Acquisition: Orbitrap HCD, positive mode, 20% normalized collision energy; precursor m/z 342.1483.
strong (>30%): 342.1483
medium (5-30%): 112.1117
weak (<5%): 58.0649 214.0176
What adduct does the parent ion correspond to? [M+H]+
Elemental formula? C15H23N3O4S
Fragment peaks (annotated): 112.1117 C7H14N+
Assigned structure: O(C)c1ccc(S(N)(=O)=O)cc1C(=O)NCC1CCCN1CC
Any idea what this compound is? Levosulpiride
